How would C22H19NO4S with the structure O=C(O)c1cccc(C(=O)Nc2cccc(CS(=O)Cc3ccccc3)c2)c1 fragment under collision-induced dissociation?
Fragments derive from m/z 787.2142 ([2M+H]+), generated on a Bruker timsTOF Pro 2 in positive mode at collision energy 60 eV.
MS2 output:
344.129	22
254.082	100	C15H12NO3+
210.091	10	C14H12NO+
192.081	8	C14H10N+
179.086	9
149.024	17	C8H5O3+
132.045	8	C8H6NO+
91.055	18	C7H7+
Ion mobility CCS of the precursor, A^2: 268.7
